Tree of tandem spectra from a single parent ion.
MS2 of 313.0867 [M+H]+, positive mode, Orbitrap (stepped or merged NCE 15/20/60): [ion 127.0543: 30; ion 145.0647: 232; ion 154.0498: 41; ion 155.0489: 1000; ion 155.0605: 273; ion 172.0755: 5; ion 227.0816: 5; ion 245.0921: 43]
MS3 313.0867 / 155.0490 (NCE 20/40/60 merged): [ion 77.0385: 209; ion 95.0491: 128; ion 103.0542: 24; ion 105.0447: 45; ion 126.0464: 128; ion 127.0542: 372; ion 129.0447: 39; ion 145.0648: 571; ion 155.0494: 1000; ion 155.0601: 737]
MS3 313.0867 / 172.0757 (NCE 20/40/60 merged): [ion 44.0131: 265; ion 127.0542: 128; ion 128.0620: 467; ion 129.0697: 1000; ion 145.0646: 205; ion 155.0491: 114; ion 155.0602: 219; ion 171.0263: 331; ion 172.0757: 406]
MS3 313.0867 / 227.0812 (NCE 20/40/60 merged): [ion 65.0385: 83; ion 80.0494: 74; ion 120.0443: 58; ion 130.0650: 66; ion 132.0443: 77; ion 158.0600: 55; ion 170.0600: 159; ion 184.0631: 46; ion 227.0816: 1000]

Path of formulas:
C14H13N6OS+, minus C3H6N6S gives C11H7O+
C14H13N6OS+, minus C3H3N5S gives C11H10NO+
1. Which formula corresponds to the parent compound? C14H12N6OS
2. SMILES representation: c12ccccc1ccc(C(=O)NC(=S)Nc1nnn(C)n1)c2
